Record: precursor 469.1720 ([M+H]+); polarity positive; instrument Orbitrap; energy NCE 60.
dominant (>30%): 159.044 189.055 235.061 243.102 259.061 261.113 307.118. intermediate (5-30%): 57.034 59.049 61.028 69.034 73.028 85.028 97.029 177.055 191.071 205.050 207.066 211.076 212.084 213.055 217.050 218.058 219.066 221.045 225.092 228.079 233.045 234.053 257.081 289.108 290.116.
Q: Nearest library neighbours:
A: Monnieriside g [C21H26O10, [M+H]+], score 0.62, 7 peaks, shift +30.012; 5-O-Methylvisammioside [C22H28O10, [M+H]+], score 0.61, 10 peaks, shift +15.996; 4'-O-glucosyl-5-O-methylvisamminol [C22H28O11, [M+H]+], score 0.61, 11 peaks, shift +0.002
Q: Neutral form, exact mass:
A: 468.1632
Q: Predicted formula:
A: C22H28O11
Q: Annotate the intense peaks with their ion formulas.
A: 307.118 C16H19O6+, 235.061 C12H11O5+, 189.055 C11H9O3+
Q: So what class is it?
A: Organoheterocyclic compounds > Benzopyrans > 1-benzopyrans
Q: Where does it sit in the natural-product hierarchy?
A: Polyketides > Chromanes
Q: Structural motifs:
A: alcohol; methoxy; glycoside; benzene ring
Q: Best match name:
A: Prim-O-glucosylcimifugin
Q: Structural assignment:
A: COc1c2c(cc3oc(COC4OC(CO)C(O)C(O)C4O)cc(=O)c13)OC(C(C)(C)O)C2
Q: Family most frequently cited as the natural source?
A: Apiaceae
